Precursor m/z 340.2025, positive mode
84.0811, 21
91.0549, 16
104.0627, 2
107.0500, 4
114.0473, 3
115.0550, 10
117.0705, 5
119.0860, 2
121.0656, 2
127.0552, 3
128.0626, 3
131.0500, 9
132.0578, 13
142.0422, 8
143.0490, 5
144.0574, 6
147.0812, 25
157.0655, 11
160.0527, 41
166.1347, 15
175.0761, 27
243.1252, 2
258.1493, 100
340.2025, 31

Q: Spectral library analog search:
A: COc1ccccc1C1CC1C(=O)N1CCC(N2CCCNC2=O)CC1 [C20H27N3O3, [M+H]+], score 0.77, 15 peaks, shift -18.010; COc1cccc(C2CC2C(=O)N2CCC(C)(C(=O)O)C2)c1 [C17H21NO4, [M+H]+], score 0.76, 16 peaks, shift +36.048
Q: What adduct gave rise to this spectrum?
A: [M+H]+
Q: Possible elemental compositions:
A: C13H25N9S (-0.4 ppm), C20H25N3O2 (+1.6 ppm), C18H30NO3P (-3.3 ppm), C15H25F4N3O (+5.4 ppm), C16H31ClFNO3 (-7.2 ppm); 29 CHNOPSFCl formulas within 10 ppm
Q: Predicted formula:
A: C20H25N3O2
Q: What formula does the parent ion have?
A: C20H26N3O2+
Q: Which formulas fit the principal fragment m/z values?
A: 258.1493 C16H20NO2+; 175.0761 C11H11O2+; 160.0527 C8H6N3O+
Q: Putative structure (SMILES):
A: COc1ccc(C2CC2C(=O)N2CCCC2Cn2cc(C)cn2)cc1
Q: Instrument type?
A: Bruker timsTOF Pro 2
Q: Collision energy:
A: stepped 20/40/60 eV
Q: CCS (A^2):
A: 191.8
